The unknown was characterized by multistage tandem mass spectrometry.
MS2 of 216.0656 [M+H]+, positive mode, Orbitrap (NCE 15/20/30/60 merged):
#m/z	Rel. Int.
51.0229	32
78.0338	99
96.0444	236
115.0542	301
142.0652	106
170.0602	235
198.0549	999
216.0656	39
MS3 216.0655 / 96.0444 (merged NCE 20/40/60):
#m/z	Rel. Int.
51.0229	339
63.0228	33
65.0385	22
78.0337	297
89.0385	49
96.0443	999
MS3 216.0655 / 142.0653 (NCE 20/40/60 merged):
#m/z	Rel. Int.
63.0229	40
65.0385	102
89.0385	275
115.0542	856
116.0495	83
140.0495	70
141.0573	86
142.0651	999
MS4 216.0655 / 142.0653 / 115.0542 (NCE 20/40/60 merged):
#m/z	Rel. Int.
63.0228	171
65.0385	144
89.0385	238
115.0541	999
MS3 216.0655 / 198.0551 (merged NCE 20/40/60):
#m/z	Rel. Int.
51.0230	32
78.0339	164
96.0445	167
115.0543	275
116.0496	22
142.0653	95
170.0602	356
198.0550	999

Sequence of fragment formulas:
C12H10NO3+, minus C7H4O2 gives C5H6NO+
C12H10NO3+, minus C2H2O3 gives C10H8N+, minus CHN gives C9H7+
C12H10NO3+, minus H2O gives C12H8NO2+
1. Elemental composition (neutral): C12H9NO3
2. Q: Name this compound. 2-(pyridin-2-yloxy)benzoic acid
3. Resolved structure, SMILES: c1cccc(C(=O)O)c1Oc1ccccn1
